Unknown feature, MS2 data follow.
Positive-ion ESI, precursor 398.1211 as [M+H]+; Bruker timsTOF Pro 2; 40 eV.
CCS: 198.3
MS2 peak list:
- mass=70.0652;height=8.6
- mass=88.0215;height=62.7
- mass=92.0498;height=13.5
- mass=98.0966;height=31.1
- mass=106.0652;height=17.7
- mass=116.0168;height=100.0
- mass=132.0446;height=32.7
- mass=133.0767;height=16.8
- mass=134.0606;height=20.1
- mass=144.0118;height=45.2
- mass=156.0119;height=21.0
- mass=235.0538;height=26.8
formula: C17H23N3O4S2
smiles: O=C(CN1CSCC1=O)Nc1ccc(S(=O)(=O)N2CCCCCC2)cc1
